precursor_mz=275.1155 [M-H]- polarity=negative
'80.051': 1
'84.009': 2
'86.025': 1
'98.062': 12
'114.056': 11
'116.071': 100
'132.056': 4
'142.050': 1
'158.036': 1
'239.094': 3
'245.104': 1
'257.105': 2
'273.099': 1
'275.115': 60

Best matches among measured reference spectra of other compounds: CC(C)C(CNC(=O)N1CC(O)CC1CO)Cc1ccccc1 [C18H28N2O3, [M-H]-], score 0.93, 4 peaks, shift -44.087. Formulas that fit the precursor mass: C13H16N4O3 (+1.9 ppm), C10H17FN4O4 (-2.2 ppm), C13H19ClF2N2 (+8.3 ppm); 16 CHNOPSFCl formulas within 10 ppm. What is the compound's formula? C13H16N4O3. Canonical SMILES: O=C(Nc1cnn2ccccc12)N1CC(O)CC1CO. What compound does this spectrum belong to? 4-hydroxy-2-(hydroxymethyl)-N-{pyrazolo[1,5-a]pyridin-3-yl}pyrrolidine-1-carboxamide. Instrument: Bruker timsTOF Pro 2. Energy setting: 20 eV. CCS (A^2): 163.9.
